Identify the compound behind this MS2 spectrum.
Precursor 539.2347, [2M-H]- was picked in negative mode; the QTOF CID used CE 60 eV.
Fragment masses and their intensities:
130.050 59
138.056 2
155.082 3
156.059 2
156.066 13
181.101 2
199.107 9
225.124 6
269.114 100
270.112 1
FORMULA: C12H18N2O5
SMILES: CCN1CC(C(=O)N2CCOC(C(=O)O)C2)CC1=O
